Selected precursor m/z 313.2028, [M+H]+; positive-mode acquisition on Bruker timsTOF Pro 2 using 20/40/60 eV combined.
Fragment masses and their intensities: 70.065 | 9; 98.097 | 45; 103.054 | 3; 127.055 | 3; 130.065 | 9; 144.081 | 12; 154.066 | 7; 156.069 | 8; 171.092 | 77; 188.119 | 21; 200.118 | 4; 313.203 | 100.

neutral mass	312.1950
formula	C18H24N4O
groups	amide; secondary amine; benzene ring; piperidine; pyrazole
smiles	Cc1ccn(-c2ccccc2CNC(=O)C2(C)CCCNC2)n1
